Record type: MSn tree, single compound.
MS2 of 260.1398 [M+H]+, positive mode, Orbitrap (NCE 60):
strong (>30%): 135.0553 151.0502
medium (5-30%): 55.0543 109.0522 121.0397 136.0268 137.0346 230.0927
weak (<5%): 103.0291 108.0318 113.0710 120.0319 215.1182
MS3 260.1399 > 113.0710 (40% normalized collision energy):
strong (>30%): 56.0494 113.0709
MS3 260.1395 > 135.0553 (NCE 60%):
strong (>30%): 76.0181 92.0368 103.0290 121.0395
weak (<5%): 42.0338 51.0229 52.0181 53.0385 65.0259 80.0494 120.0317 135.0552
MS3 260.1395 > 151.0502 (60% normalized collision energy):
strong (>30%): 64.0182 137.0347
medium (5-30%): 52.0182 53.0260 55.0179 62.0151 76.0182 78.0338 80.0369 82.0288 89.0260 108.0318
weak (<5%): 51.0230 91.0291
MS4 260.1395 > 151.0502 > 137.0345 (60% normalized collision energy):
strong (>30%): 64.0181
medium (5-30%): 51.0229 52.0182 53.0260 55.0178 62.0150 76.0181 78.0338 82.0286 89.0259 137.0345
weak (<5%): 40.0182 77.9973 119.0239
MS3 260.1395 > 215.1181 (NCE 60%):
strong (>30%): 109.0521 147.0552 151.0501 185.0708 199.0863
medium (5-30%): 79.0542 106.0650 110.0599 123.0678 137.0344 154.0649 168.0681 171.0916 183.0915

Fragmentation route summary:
C14H18N3O2+ -(C9H9NO)-> C5H9N2O+
C14H18N3O2+ -(C7H11NO)-> C7H7N2O+
C14H18N3O2+ -(CH3NO)-> C13H15N2O+
Q: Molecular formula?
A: C14H17N3O2
Q: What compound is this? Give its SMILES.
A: COc1cc(-c2noc(C(C)(C)C3CC3)n2)ccn1
